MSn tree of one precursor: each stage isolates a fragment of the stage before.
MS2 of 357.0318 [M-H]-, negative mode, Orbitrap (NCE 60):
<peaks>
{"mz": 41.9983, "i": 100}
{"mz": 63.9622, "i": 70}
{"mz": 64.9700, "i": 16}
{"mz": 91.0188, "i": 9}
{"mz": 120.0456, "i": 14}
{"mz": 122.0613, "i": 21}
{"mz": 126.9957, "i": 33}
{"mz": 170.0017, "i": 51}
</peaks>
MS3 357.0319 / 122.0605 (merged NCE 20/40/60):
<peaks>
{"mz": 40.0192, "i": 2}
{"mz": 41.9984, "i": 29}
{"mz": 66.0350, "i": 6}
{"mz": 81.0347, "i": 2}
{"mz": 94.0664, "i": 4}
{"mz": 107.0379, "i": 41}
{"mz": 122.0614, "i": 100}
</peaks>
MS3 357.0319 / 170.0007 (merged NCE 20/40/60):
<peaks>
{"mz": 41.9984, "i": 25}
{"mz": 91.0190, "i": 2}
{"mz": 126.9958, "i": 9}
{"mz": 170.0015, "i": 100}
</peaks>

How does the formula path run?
C14H14ClN2O5S-, minus C7H6ClNO4S gives C7H8NO-
C14H14ClN2O5S-, minus C7H9NO3S gives C7H5ClNO2-
Question: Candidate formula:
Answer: C14H15ClN2O5S
Question: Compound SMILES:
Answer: NC(=O)C1CCS(=O)(=O)C12CN(C(=O)c1ccc(Cl)c(O)c1)C2
